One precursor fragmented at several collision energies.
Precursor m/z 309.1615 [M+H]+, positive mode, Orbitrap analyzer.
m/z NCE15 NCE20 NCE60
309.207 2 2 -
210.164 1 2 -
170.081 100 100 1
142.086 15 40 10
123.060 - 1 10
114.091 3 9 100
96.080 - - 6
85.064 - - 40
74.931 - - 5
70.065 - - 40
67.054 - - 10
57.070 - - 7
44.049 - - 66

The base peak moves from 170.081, C8H12NO3+, at the lowest energy to 114.091, C6H12NO+, at the highest.
Formula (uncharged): C16H21FN2O3
Annotated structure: Cc1ccc(CNC(=O)CN2CCCCC(O)C2=O)cc1F
